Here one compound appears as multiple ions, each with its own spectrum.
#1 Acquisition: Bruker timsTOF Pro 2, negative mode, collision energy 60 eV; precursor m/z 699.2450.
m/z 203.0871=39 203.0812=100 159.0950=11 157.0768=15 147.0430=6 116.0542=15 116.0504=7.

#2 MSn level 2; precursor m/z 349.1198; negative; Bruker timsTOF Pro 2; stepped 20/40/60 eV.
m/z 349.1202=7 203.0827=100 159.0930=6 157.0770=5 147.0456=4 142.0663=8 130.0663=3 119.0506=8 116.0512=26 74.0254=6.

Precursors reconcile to 350.1261 from 699.2450 as [2M-H]-; 350.1271 from 349.1198 as [M-H]-.
Predicted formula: C20H18N2O4. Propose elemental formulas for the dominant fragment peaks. from the [M-H]- precursor, 203.0827 C11H11N2O2-; 142.0663 C10H8N-; 119.0506 C8H7O-; 116.0512 C8H6N-; 74.0254 C2H4NO2-. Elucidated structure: O=C(O)C(Cc1c[nH]c2ccccc12)NC(=O)C1COc2ccccc21.
